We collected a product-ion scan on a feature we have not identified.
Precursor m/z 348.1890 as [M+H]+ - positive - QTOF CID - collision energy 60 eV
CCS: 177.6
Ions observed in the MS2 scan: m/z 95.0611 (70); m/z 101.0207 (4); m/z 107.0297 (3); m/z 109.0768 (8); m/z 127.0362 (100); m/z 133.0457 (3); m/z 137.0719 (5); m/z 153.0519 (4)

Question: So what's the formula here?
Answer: C19H23F2N3O
Question: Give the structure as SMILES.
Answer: Cn1nccc1CCC(=O)NC1(c2ccc(F)cc2F)CCCCC1
